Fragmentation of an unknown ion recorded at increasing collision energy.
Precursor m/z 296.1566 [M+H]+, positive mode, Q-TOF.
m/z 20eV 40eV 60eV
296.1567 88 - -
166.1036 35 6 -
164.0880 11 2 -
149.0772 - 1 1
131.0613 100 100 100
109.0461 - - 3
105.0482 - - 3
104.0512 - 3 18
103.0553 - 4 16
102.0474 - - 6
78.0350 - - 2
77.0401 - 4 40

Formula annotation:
C18H18FN3
Molecular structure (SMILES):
Fc1ccccc1C1CCN(Cc2ccc3cn[nH]c3c2)C1
Any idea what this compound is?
6-{[3-(2-fluorophenyl)pyrrolidin-1-yl]methyl}-1H-indazole
